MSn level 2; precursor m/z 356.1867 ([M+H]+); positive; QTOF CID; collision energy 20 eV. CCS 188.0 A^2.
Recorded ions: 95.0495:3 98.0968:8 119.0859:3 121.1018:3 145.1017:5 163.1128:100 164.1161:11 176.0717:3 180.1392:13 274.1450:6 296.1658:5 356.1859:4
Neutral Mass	355.1784
Candidate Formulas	C12H27FN5O4P (+2.7 ppm), C21H25NO4 (+3.0 ppm), C12H30N5O3PS (-3.6 ppm); 43 CHNOPSFCl formulas within 10 ppm
Formula	C21H25NO4
Fragments	296.1658 C19H22NO2+; 274.1450 C16H20NO3+; 180.1392 C11H18NO+; 163.1128 C11H15O+; 98.0968 C6H12N+
Smiles	Cc1ccc(C2CCCCCN2C(=O)CCc2ccc(C(=O)O)cc2)o1
